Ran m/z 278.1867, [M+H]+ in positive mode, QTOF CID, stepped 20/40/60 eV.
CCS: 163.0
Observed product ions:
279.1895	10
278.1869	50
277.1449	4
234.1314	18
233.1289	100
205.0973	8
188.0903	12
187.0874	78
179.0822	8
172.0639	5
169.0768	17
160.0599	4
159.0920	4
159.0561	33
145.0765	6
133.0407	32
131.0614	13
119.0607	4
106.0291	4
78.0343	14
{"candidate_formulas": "C15H23N3O2 (+1.4 ppm), C12H24FN3O3 (-2.7 ppm), C10H24ClN7 (+4.5 ppm), C8H20FN9O (+7.0 ppm); 7 CHNOPSFCl formulas within 10 ppm", "formula": "C15H23N3O2", "fragments": "233.1289 C13H17N2O2+; 187.0874 C11H11N2O+; 169.0768 C11H9N2+; 159.0561 C9H7N2O+; 133.0407 C7H5N2O+", "smiles": "CCOC(=O)c1cnccc1N1CCCC(N(C)C)C1"}
